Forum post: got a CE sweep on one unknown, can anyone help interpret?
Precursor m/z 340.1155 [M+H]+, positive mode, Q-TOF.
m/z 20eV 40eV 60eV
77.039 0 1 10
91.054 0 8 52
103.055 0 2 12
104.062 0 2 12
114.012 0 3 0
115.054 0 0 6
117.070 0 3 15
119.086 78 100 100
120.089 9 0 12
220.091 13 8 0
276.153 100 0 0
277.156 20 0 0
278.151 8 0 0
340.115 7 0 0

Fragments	119.086 C9H11+, 117.070 C9H9+, 104.062 C8H8+, 103.055 C8H7+, 91.054 C7H7+, 77.039 C6H5+
Formula	C15H21N3O2S2
Smiles	Cc1cccc(C)c1CS(=O)(=O)c1nnc(NCC(C)C)s1
